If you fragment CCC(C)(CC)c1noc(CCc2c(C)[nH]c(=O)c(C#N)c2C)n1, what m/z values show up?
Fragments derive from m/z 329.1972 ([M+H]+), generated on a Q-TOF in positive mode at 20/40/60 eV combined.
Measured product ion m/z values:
over 30%: 161.072 [C9H9N2O+], 329.198 [C18H25N4O2+]
5 to 30%: 133.077 [C8H9N2+], 203.082 [C11H11N2O2+]
up to 5%: 116.050 [C8H6N+], 245.105 [C12H13N4O2+]
CCS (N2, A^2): 179.3
